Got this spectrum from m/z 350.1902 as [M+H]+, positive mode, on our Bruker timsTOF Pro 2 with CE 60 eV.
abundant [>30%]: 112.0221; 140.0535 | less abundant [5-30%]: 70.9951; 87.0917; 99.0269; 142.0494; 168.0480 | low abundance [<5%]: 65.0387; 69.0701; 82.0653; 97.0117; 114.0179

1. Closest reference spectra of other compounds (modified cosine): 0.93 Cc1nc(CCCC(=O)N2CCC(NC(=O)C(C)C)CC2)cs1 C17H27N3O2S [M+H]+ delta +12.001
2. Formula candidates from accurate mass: C16H21F2N7 (+0.8 ppm), C12H26F3N3O5 (+1.3 ppm), C18H27N3O2S (+1.5 ppm), C17H29ClFNO3 (+2.6 ppm); 38 CHNOPSFCl formulas within 10 ppm
3. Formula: C18H27N3O2S
4. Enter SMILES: Cc1nc(CCCC(=O)N2CCN(C(=O)C3CCCC3)CC2)cs1
